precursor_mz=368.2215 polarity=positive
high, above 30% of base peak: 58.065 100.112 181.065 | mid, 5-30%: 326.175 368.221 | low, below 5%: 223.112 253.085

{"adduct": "[M]+", "formula": "C23H30NO3+", "groups": "ester; quaternary ammonium; benzene ring", "smiles": "CC(C)[N+](C)(CCOC(=O)C1c2ccccc2Oc2ccccc21)C(C)C", "name": "propantheline", "instrument": "Orbitrap ID-X", "collision_energy": "stepped or merged NCE 20/30/60"}
